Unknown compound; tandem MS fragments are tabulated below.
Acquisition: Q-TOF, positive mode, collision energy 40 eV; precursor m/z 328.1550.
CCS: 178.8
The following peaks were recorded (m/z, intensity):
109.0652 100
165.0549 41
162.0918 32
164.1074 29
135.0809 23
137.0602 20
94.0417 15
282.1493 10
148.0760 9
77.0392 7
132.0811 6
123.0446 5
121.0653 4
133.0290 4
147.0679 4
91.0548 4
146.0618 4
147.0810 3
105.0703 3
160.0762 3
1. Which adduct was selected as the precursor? [M+H]+
2. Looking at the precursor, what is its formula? C19H22NO4+
3. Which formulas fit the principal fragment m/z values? 165.0549 C9H9O3+, 162.0918 C10H12NO+, 109.0652 C7H9O+
4. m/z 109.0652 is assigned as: C7H9O+
5. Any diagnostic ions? 77.0392 = phenyl
6. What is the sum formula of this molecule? C19H21NO4
7. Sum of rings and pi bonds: 10
8. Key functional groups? carboxylic acid; methoxy; tertiary amine; benzene ring
9. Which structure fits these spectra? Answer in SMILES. c1ccc2c(c1OC)CCN(C(C(=O)O)c1cccc(OC)c1)C2
